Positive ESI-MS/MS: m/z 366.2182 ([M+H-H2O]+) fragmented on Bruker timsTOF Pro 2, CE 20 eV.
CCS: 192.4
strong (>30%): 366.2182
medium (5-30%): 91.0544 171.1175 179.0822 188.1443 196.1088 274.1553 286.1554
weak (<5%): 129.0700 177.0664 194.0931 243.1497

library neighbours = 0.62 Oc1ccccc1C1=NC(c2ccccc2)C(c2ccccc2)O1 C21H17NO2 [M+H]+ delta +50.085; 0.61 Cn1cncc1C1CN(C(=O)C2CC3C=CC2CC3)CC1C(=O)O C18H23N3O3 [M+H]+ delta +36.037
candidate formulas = C22H29N3O3 (+1.6 ppm), C21H34ClNO3 (-3.2 ppm), C15H26FN9O2 (+5.6 ppm); 48 CHNOPSFCl formulas within 10 ppm
formula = C22H29N3O3
fragments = 286.1554 C16H20N3O2+, 274.1553 C15H20N3O2+, 196.1088 C9H14N3O2+, 188.1443 C13H18N+, 179.0822 C9H11N2O2+, 177.0664 C9H9N2O2+, 171.1175 C13H15+, 91.0544 C7H7+
smiles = CC1OC(C)Cc2c(C(=O)N(Cc3ccccc3)CC3(O)CCCC3)n[nH]c21
